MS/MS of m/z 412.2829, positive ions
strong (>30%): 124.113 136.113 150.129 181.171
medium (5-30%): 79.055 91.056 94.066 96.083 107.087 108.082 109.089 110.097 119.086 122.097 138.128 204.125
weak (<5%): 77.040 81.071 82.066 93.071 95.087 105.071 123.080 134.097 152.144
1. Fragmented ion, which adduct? [M+H]+
2. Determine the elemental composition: C22H33N7O
3. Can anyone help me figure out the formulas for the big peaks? 181.171 C11H21N2+, 150.129 C10H16N+, 136.113 C9H14N+
4. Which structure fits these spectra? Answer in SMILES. Cc1cc(C)nc(-n2nc(C)cc2NC(=O)CN2CCCC3(CCN(C)CC3)C2)n1
5. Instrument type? Bruker timsTOF Pro 2
6. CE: 60 eV
7. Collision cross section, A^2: 199.3
